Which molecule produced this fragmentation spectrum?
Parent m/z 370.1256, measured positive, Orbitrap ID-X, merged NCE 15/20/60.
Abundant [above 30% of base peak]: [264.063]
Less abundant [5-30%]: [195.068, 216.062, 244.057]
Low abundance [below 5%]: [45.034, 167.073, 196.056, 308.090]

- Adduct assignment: [M+H]+
- Assigned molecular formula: C18H18F3NO4
- What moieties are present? ester, alcohol, aniline nitrogen, benzene ring, trifluoromethyl
- Proposed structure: O=C(OCCOCCO)c1ccccc1Nc1cccc(C(F)(F)F)c1
- So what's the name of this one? Etofenamate
